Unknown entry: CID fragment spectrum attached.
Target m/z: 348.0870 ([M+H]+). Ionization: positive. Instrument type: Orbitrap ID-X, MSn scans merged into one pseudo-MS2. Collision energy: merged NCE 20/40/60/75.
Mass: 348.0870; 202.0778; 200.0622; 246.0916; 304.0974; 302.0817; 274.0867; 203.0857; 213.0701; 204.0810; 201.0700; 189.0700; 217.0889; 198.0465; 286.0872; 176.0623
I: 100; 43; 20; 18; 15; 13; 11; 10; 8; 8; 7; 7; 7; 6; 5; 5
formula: C20H13NO5
rdbe: 15
class: Organoheterocyclic compounds > Benzopyrans > 1-benzopyrans
smiles: Nc1ccc2c(c1)C(=O)OC21c2ccc(O)cc2Oc2cc(O)ccc21
name: 5-Aminofluorescein
